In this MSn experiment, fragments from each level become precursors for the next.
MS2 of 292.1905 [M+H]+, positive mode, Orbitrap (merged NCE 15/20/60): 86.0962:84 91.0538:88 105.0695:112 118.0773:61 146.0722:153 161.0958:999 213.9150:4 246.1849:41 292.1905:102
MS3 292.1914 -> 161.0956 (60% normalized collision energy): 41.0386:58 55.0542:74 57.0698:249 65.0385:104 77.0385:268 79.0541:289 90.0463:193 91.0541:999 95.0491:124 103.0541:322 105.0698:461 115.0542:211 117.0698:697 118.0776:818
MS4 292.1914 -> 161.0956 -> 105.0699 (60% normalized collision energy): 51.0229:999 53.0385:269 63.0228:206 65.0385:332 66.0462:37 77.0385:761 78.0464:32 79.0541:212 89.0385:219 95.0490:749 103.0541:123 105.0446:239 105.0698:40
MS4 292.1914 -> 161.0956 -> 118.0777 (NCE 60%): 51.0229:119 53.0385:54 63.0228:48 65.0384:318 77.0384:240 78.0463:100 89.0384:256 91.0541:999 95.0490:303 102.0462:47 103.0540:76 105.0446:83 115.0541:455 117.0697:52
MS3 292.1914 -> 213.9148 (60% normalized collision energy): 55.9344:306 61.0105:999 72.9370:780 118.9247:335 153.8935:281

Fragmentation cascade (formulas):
C17H26NO3+ -(C6H13NO2)-> C11H13O+ -(C3H4O)-> C8H9+
C17H26NO3+ -(C6H13NO2)-> C11H13O+ -(C2H3O)-> C9H10+
- Formula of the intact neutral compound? C17H25NO3
- SMILES: CC(C)CC(NC(=O)c1ccc(C(C)(C)C)cc1)C(=O)O
